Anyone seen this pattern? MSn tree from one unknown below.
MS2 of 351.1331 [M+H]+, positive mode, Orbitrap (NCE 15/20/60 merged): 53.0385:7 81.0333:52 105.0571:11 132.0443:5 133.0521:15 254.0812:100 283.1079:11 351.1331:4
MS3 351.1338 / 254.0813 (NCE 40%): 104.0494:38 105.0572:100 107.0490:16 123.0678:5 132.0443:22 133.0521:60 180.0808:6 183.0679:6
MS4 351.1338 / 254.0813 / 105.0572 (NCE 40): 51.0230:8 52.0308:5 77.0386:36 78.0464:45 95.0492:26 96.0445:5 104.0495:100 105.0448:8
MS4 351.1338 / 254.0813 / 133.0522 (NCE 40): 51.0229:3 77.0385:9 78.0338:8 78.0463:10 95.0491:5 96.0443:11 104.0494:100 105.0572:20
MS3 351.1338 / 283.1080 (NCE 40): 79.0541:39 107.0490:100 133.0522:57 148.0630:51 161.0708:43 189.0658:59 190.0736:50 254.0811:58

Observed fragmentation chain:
C20H19N2O4+, minus C5H7NO gives C15H12NO3+, minus C8H5O3 gives C7H7N+
C20H19N2O4+, minus C5H7NO gives C15H12NO3+, minus C7H5O2 gives C8H7NO+
C20H19N2O4+, minus C4H4O gives C16H15N2O3+
1. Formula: C20H18N2O4
2. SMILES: O=C(COc1ccccc1)Nc1cccc(C(=O)NCc2ccco2)c1
